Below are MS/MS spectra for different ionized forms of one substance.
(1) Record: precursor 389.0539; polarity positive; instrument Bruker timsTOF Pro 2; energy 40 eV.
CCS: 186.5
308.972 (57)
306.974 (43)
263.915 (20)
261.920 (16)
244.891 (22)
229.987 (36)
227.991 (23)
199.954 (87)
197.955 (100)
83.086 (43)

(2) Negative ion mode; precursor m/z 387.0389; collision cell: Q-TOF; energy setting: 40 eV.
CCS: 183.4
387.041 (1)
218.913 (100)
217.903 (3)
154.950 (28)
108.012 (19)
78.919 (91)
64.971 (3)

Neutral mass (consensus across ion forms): 388.0466 from 389.0539 as [M+H]+, 388.0462 from 387.0389 as [M-H]-
Composition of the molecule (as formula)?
C15H21BrN2O3S
Peak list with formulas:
from the [M+H]+ precursor, 308.972 C12H10BrN2OS+; 261.920 C7H5BrNO3S+; 244.891 C7H2BrO3S+; 197.955 C7H5BrNO+; 83.086 C6H11+
Inferred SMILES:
c1cc(Br)c(S(=O)(=O)N(C)C)cc1C(=O)NC1CCCCC1
